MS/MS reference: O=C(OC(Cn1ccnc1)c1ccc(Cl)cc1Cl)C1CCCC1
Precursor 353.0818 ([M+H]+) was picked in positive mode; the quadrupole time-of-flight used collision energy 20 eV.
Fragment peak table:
353.0827|100% (C17H19Cl2N2O2+)
285.0451|58% (C14H15Cl2O2+)
97.0652|54% (C6H9O+)
69.0703|33% (C5H9+)
239.0143|5% (C11H9Cl2N2+)
Ion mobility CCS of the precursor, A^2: 184.9
